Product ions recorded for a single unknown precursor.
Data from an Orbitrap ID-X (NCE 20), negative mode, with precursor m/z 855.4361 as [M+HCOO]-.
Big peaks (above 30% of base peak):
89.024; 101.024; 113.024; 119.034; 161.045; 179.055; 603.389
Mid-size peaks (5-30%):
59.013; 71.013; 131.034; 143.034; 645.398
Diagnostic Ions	113.024 = hexuronic-acid or hexose ring fragment, 59.013 = acetate or sugar cross-ring ion
Formula	C42H66O15
Rdbe	10
Class	Lipids and lipid-like molecules > Prenol lipids > Terpene glycosides
Groups	carboxylic acid, ester, alcohol, glycoside
Smiles	CC1CCC2(C(=O)OC3OC(CO)C(O)C(O)C3O)CCC3(C(=O)O)C(=CCC4C5(C)CCC(OC6OC(CO)C(O)C(O)C6O)C(C)(C)C5CCC43C)C2C1C
Main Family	Rubiaceae
